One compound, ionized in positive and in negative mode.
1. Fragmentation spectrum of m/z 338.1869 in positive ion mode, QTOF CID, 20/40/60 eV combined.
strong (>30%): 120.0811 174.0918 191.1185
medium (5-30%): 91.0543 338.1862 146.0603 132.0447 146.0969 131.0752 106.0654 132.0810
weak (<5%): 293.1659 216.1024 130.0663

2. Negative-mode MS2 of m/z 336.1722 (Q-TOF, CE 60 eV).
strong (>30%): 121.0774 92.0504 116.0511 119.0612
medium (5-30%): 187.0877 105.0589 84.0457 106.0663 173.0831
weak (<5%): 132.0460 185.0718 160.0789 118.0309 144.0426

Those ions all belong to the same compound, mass 337.1796 from 338.1869 as [M+H]+; 337.1795 from 336.1722 as [M-H]-.
FORMULA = C20H23N3O2
FRAGMENTS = from the [M-H]- precursor, 187.0877 C11H11N2O-; 121.0774 C7H9N2-; 119.0612 C7H7N2-; 116.0511 C8H6N-; 92.0504 C6H6N-
SMILES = Cc1ccccc1NCC(=O)NCc1cccc(NC(=O)C2CC2)c1
